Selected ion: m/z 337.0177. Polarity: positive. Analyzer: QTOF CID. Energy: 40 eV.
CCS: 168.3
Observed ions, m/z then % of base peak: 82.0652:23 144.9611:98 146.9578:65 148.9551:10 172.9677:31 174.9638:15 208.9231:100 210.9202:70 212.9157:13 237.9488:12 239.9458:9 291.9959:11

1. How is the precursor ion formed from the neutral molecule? [M+H]+
2. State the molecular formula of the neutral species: C12H14Cl2N2O3S
3. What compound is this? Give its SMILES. NC(=O)C1CCN(S(=O)(=O)c2ccc(Cl)c(Cl)c2)CC1
